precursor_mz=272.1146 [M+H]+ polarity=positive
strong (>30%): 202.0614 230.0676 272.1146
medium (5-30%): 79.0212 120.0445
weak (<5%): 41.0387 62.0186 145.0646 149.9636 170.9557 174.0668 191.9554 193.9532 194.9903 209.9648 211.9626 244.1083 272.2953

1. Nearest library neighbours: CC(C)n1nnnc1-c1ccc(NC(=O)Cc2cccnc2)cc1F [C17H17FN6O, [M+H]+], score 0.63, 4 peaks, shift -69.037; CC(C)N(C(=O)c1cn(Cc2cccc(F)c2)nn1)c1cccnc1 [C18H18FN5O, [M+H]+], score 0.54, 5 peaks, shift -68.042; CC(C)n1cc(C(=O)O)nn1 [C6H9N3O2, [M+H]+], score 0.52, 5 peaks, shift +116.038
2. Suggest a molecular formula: C13H13N5O2
3. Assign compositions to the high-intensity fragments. 230.0676 C10H8N5O2+
4. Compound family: Organoheterocyclic compounds / Triazolopyrimidines
5. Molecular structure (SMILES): CCCOc1ccccc1-c1nc2[nH][nH]nc-2c(=O)n1
6. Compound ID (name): Zaprinast
7. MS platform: Orbitrap ID-X
8. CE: NCE 20
